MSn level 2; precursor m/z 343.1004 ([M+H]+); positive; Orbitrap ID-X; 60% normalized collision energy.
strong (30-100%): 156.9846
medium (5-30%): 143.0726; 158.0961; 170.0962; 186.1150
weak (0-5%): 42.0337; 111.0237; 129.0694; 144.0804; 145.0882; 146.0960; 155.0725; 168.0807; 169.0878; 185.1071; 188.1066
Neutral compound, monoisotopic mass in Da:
342.0935
Composition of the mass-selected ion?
C19H17ClFN2O+
Write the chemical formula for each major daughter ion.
186.1150 C12H14N2+, 170.0962 C12H12N+, 158.0961 C11H12N+, 156.9846 C7H3ClFO+, 143.0726 C10H9N+
m/z 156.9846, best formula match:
C7H3ClFO+
Which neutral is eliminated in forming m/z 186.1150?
C7H3ClFO
Candidate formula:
C19H16ClFN2O
Rings/DBs:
12
Can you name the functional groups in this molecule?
amide; benzene ring; indole; aryl fluoride; aryl chloride
Proposed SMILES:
Cn1cc2c3c(cccc31)CN(C(=O)c1cc(F)ccc1Cl)CC2
Record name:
(2-CHLORO-5-FLUOROPHENYL)(1-METHYL-1,3,4,6-TETRAHYDRO-5H-AZEPINO[5,4,3-CD]INDOL-5-YL)METHANONE
